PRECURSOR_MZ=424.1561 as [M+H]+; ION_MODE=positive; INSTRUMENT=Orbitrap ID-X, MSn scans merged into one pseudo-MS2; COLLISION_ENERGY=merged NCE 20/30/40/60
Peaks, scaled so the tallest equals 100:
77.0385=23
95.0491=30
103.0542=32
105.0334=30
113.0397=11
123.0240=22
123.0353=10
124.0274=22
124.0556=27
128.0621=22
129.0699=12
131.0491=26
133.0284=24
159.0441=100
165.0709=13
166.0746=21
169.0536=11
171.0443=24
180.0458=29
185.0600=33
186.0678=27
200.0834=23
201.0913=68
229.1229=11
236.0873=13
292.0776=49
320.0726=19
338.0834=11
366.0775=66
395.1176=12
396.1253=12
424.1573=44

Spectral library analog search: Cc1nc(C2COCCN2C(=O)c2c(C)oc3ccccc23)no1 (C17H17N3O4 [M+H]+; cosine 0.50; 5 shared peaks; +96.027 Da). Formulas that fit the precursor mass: C24H22FNO5 (+1.5 ppm), C16H32ClF2NO3S2 (+1.9 ppm), C15H29Cl2F2N3O4 (-3.5 ppm), C17H25ClF3N5S (+4.0 ppm), C13H30FN3O7S2 (-5.0 ppm); 84 CHNOPSFCl formulas within 5 ppm. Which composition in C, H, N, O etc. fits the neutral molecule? C24H22FNO5. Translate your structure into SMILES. N1(c2ccc(CC(=O)O)c(F)c2)Cc2c(c(OCC)c3ccccc3c2OCC)C1=O.
